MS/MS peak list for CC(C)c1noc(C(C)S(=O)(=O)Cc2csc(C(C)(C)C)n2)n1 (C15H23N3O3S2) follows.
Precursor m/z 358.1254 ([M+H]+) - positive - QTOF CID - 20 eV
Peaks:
154.0690|772
156.0694|52
182.1005|78
208.0793|20
210.0951|49
274.0570|67
294.1644|39
358.1257|1000
